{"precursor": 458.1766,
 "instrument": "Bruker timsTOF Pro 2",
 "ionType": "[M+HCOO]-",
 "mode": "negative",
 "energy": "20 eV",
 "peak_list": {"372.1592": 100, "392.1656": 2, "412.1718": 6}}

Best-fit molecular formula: C17H22F3N7O2
Elemental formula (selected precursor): C18H23F3N7O4-
Assign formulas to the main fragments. 412.1718 C17H21F3N7O2-, 372.1592 C17H19FN7O2-
Which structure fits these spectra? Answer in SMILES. Cc1nn(CC(F)(F)F)c(C)c1C1COCCN1C(=O)c1nc2n(n1)CCCN2
